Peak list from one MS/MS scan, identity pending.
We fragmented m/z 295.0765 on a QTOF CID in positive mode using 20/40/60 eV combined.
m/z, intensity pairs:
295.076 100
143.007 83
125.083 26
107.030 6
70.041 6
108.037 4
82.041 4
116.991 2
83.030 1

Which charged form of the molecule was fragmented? [M+H]+
Parent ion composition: C13H13ClFN4O+
Fragment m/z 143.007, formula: C7H5ClF+
Which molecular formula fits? C13H12ClFN4O
Index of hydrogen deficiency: 9
Functional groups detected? amide, benzene ring, aryl fluoride, aryl chloride
Write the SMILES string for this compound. O=C(Cc1c(F)cccc1Cl)N1CCn2cnnc2C1
